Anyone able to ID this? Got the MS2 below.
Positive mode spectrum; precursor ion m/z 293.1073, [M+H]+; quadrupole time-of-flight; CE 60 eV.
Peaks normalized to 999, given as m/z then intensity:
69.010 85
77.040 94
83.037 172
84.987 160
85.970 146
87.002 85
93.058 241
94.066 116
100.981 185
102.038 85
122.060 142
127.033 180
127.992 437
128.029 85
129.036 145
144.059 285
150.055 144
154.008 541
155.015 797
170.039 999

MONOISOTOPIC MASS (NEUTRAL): 292.0994. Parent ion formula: C13H17N4O2S+. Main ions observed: 170.039 C6H8N3OS+; 154.008 C5H4N3OS+; 150.055 C8H8NO2+; 144.059 C5H10N3S+; 127.992 C3H2N3OS+; 127.033 C5H7N2S+; 93.058 C6H7N+; 84.987 C2HN2S+. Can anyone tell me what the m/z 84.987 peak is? C2HN2S+. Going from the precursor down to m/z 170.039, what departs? C7H9NO. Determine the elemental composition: C13H16N4O2S. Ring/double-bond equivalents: 8. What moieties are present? amide. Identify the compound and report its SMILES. CC(C)c1nnc(NC(=O)c2coc(CC3CC3)n2)s1.
